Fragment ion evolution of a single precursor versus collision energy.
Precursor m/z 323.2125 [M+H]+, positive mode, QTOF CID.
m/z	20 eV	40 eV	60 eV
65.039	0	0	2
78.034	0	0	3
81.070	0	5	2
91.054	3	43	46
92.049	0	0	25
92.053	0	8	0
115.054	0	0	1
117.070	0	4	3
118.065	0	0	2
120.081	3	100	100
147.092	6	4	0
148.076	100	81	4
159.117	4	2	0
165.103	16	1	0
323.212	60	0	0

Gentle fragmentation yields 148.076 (C9H10NO+) as the main ion, while stronger fragmentation makes 120.081 (C8H10N+) the main ion.
{"fragments": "165.103 C9H13N2O+; 148.076 C9H10NO+; 120.081 C8H10N+; 92.049 C6H6N+; 91.054 C7H7+", "formula": "C21H26N2O", "smiles": "O=C(CCCc1ccccn1)NC1(Cc2ccccc2)CCCC1", "name": "N-(1-benzylcyclopentyl)-4-(pyridin-2-yl)butanamide"}
